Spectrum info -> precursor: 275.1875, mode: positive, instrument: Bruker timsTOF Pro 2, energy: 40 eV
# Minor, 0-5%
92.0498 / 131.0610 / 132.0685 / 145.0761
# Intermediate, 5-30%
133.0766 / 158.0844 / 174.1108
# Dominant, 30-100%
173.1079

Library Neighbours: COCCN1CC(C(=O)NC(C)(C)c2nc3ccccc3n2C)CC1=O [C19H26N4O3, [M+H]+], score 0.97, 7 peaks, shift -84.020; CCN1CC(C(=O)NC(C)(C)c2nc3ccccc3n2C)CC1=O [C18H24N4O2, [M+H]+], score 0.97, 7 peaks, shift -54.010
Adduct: [M+H]+
Formula: C15H22N4O
Fragments: 173.1079 C11H13N2+, 158.0844 C10H10N2+, 133.0766 C8H9N2+, 132.0685 C8H8N2+
Name: 2-(dimethylamino)-N-[2-(1-methyl-1H-1,3-benzodiazol-2-yl)propan-2-yl]acetamide
Smiles: CN(C)CC(=O)NC(C)(C)c1nc2ccccc2n1C
